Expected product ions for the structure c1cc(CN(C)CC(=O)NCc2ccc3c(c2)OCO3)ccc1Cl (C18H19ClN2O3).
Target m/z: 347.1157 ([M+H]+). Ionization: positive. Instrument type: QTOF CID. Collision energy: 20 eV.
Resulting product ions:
Big peaks (>30%): [135.045 168.058 347.116]
Mid-size peaks (5-30%): [125.016 201.047 229.042 259.052]
Small peaks (<5%): [101.072]
